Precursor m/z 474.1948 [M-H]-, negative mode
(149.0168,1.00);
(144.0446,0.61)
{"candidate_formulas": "C26H26FN5O3 (+0.2 ppm), C15H32Cl2F5N7 (+0.9 ppm), C26H34FNO2S2 (+1.2 ppm); 99 CHNOPSFCl formulas within 5 ppm", "formula": "C26H26FN5O3", "smiles": "COc1ccc2[nH]cc(CCNC(=O)c3cc4n(n3)CCCN(Cc3ccc(F)cc3)C4=O)c2c1", "instrument": "Orbitrap ID-X", "collision_energy": "stepped or merged NCE 20/45/60"}
